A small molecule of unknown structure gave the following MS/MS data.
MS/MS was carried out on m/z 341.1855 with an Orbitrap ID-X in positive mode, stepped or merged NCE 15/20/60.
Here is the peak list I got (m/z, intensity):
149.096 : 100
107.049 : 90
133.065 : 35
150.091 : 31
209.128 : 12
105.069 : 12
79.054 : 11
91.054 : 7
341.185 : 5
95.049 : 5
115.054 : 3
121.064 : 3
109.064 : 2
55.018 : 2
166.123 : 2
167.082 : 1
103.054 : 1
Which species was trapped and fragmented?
[M+H]+
Neutral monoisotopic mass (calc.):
340.1787
What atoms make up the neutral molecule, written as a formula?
C20H24N2O3
Predicted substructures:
alcohol; urea; benzene ring
Any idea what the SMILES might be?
CC(C)Oc1ccccc1CNC(=O)NC1c2ccccc2CC1O
